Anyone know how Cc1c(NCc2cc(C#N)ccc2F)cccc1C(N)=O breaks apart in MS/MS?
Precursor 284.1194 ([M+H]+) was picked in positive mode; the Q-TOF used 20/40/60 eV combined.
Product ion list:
77.040 ... 59; 78.047 ... 45; 79.043 ... 34; 79.055 ... 37; 104.051 ... 542; 105.058 ... 781; 106.065 ... 508; 107.030 ... 319; 107.074 ... 809; 108.025 ... 34; 120.082 ... 45; 133.053 ... 603; 149.072 ... 61; 150.079 ... 999; 241.114 ... 676; 267.094 ... 27; 284.120 ... 56
CCS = 171.5
